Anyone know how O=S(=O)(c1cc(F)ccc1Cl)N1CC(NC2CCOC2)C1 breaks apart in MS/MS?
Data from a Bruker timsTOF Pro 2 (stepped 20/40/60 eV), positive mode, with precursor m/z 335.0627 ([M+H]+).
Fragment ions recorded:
Mass,INTENSITY
108.985,0.06
114.079,0.08
128.991,0.40
156.997,0.12
192.953,0.14
307.032,1.00
335.063,0.08
